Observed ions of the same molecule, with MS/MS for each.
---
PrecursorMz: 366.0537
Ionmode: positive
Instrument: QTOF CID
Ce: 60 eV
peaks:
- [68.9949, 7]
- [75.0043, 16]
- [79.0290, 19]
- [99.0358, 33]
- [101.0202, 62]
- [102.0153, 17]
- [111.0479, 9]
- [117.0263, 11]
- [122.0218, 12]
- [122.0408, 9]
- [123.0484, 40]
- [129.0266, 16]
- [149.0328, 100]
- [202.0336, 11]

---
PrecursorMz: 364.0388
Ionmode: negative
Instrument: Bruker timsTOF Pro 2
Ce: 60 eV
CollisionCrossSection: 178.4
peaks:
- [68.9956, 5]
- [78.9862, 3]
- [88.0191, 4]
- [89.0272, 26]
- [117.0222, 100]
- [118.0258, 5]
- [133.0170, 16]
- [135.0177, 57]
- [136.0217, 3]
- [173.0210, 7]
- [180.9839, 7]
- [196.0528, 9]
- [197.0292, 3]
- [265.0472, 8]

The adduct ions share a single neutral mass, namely 365.0464 from 366.0537 as [M+H]+, 365.0461 from 364.0388 as [M-H]-.
FORMULA: C13H11F4N3O3S
FRAGMENTS: from the [M+H]+ precursor, 202.0336 C8H9FNO2S+; 117.0263 C4H3F2N2+; 102.0153 C4H2F2N+; 99.0358 C4H4FN2+; 79.0290 C4H3N2+
SMILES: CS(=O)(=O)c1ccc(F)c(NC(=O)Cn2ccc(C(F)(F)F)n2)c1
